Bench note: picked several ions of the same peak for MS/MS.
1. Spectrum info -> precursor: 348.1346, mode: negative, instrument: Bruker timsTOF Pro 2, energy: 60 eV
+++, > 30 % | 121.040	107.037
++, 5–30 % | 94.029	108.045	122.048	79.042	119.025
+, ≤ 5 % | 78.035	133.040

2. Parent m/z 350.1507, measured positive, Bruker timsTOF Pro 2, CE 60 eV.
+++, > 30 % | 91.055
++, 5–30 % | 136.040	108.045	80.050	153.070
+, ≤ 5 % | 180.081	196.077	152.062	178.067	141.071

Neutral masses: 349.1419 from 348.1346 as [M-H]-; 349.1434 from 350.1507 as [M+H]+.
What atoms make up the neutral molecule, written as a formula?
C20H19N3O3
Fragment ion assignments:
from the [M-H]- precursor, 122.048 C6H6N2O-; 121.040 C6H5N2O-; 108.045 C6H6NO-; 107.037 C6H5NO-; 94.029 C5H4NO-
Elucidated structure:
Cc1ccc(C(=O)NCc2ccnc(OCc3ccccc3)c2)c(=O)[nH]1
